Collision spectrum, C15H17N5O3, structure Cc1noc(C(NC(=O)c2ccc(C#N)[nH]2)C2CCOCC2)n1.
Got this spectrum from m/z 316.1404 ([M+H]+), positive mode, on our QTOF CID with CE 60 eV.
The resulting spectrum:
|m/z|rel_int|annotation|
|:-:|:-:|:-:|
|67.054|50|C5H7+|
|68.049|22|C4H6N+|
|77.039|126|C6H5+|
|79.055|183|C6H7+|
|80.050|53||
|81.058|44||
|84.081|84|C5H10N+|
|85.040|36|C3H5N2O+|
|91.030|712|C5H3N2+|
|94.065|22|C6H8N+|
|96.081|129|C6H10N+|
|97.065|999|C6H9O+|
|114.092|200|C6H12NO+|
|119.024|883|C6H3N2O+|
CCS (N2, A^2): 176.8
